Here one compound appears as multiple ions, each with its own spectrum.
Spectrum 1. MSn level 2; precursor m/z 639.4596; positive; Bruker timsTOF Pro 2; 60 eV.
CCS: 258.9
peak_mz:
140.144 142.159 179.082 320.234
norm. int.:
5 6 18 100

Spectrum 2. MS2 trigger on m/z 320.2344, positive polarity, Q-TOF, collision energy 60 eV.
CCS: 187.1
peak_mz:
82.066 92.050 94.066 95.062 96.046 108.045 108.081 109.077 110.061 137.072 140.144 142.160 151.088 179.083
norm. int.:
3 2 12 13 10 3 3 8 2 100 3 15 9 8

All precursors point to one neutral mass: 319.2262 from 639.4596 as [2M+H]+, 319.2271 from 320.2344 as [M+H]+.
1. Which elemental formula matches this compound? C18H29N3O2
2. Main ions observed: from the [2M+H]+ precursor, 320.234 C18H30N3O2+; 179.082 C9H11N2O2+; 142.159 C9H20N+; 140.144 C9H18N+
3. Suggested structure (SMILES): Cc1nc(=O)[nH]c(C)c1CCC(=O)N1CCC(C(C)(C)C)CC1
